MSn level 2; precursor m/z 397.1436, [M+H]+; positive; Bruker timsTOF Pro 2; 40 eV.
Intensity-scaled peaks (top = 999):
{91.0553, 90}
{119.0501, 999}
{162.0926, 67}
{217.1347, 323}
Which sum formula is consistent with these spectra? C21H21ClN4O2
What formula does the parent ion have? C21H22ClN4O2+
Which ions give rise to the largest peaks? 162.0926 C10H12NO+; 119.0501 C8H7O+; 91.0553 C7H7+
Translate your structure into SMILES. Cc1ccc(C(=O)N2CCN(Cc3nnc(-c4ccccc4Cl)o3)CC2)cc1
